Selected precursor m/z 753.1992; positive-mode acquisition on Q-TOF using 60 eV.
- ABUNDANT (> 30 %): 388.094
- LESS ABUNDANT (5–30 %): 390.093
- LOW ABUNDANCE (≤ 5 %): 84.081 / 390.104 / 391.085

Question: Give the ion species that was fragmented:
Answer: [2M+Na]+
Question: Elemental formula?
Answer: C16H19N3O5S
Question: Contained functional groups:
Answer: carboxylic acid, methoxy, sulfonamide, benzene ring, piperidine, pyrazole
Question: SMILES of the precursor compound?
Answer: COc1ccccc1-n1cc(S(=O)(=O)N2CCCCC2C(=O)O)cn1
